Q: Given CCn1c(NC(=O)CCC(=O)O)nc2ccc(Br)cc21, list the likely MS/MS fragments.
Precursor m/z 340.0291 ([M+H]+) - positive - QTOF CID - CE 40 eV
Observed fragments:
abundant, 30-100% | 240.0137 [C9H11BrN3+]
less abundant, 5-30% | 133.0643,161.0943,211.9824 [C7H7BrN3+],237.9610 [C8H5BrN3O+],252.0132 [C10H11BrN3+],265.9933 [C10H9BrN3O+],293.9884 [C11H9BrN3O2+],294.0234 [C12H13BrN3O+],322.0210 [C13H13BrN3O2+]
low abundance, 0-5% | 210.9745,223.9817 [C8H7BrN3+]
